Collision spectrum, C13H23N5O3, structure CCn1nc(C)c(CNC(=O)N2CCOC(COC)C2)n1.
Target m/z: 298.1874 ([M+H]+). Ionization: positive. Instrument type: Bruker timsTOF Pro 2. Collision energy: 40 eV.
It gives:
# over 30%
96.0569, 124.0873, 132.1035
# 5 to 30%
98.0617, 100.0744
# up to 5%
114.0561
